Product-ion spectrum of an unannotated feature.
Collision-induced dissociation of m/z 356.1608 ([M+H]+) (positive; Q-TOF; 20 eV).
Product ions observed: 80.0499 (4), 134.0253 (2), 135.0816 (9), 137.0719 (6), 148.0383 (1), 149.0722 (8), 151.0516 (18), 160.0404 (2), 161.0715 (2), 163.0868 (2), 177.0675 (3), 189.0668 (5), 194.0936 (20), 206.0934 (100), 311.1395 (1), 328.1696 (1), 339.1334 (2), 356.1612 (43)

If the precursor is [M+H]+, then M = 356.1608 - 1.0073 = 355.1535 Da.
Tolerance 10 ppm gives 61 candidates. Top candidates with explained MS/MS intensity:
C19H21N3O4 +0.9 ppm, 98%
C14H22ClN7O2 +3.3 ppm, 99%
C13H22N7O3P +3.8 ppm, 99%
C12H18FN9O3 +5.2 ppm, 99%
Rather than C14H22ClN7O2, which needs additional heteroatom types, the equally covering C19H21N3O4 is selected (+0.9 ppm, RDBE 11).
MS2 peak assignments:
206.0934 C10H12N3O2+, loss of C9H10O2
194.0936 C9H12N3O2+, loss of C10H10O2
189.0668 C10H9N2O2+, loss of C9H13NO2
177.0675 C9H9N2O2+, loss of C10H13NO2
151.0516 C7H7N2O2+, loss of C12H15NO2
149.0722 C8H9N2O+, loss of C11H13NO3
137.0719 C7H9N2O+, loss of C12H13NO3
135.0816 C9H11O+, loss of C10H11N3O3
80.0499 C5H6N+, loss of C14H16N2O4
Substructures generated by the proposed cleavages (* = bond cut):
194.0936 *N1CC2CC1C2c1ocnc1C(N)=O
189.0668 *CC(=O)N1CC2CC1C2c1ocnc1*
149.0722 *c1ncoc1C1C2CC1N(*)C2
135.0816 *COc1ccc(C)c(C)c1
Result: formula C19H21N3O4, SMILES Cc1ccc(OCC(=O)N2CC3CC2C3c2ocnc2C(N)=O)cc1C
